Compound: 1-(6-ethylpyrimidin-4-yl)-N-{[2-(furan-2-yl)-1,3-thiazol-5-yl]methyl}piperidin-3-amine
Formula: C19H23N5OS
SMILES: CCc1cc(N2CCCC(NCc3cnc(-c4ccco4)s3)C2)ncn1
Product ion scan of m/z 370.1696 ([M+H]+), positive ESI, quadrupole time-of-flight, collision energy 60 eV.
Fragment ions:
mz,intensity,formula
70.996,11,
94.029,6,
120.045,10,
136.087,9,C7H10N3+
148.087,11,C8H10N3+
149.094,7,
164.017,100,C8H6NOS+
190.134,4,C11H16N3+
